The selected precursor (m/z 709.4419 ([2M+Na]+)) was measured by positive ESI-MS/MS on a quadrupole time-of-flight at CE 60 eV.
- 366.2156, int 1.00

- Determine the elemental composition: C20H29N3O2
